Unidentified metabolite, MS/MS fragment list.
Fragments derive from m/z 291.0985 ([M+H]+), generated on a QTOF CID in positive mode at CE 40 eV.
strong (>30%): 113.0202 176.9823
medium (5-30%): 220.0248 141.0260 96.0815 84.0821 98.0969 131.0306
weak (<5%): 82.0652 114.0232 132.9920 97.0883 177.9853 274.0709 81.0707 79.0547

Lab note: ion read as [M+H]+, so M = 291.0985 - 1.0073 = 290.0912 Da.
Even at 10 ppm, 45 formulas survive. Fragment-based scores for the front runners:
C15H18N2S2 +0.3 ppm, 90%
C14H14N2O5 +3.3 ppm, 92%
C12H16F2N2O2S +4.0 ppm, 99%
C9H15ClN6O3 +6.2 ppm, 92%
C8H15N6O4P +6.8 ppm, 92%
The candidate C12H16F2N2O2S wins on explained fragment intensity; error +4.0 ppm, RDBE 5.
Main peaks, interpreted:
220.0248 C8H8F2NO2S+, loss of C4H9N
176.9823 C6H3F2O2S+, loss of C6H14N2
113.0202 C6H3F2+, loss of C6H14N2O2S
96.0815 C6H10N+, loss of C6H7F2NO2S
84.0821 C5H10N+, loss of C7H7F2NO2S; tetrahydropyridinium (piperidine type)
The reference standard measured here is 1-[1-(3,5-difluorobenzenesulfonyl)piperidin-2-yl]methanamine, C12H16F2N2O2S, NCC1CCCCN1S(=O)(=O)c1cc(F)cc(F)c1.
